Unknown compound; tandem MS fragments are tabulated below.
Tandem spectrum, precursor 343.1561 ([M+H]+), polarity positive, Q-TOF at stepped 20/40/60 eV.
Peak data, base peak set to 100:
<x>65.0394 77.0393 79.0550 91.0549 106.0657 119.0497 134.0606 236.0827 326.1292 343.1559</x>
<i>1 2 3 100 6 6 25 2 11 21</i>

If [M+H]+ is correct, the neutral compound is 343.1561 - 1.0073 = 342.1488 Da.
Of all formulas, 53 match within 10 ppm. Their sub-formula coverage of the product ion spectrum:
C18H19FN4O2 -1.1 ppm, 100%
C13H20ClFN8 +1.4 ppm, 100%
C21H18N4O +2.2 ppm, 100%
C19H23N2O2P -2.6 ppm, 100%
C20H23ClN2O -3.1 ppm, 100%
Tie-break: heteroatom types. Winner C21H18N4O (+2.2 ppm, RDBE 15); runner-up C18H19FN4O2 needs more element kinds.
Consistent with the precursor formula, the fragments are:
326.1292 C21H16N3O+, loss of ammonia (H3N)
134.0606 C8H8NO+, loss of C13H11N3
119.0497 C8H7O+, loss of C13H12N4
106.0657 C7H8N+, loss of C14H11N3O
91.0549 C7H7+, loss of C14H12N4O; benzyl/tropylium
For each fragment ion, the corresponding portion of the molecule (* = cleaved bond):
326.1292 *C(=O)c1cccc(CN(Cc2ccccc2)c2ccc(C#N)cn2)c1
134.0606 *Cc1cccc(C(N)=O)c1
119.0497 *Cc1cccc(C(*)=O)c1
106.0657 *N(*)Cc1ccccc1
Identification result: 3-{[benzyl(5-cyanopyridin-2-yl)amino]methyl}benzamide (C21H18N4O) with SMILES N#Cc1ccc(N(Cc2ccccc2)Cc2cccc(C(N)=O)c2)nc1.
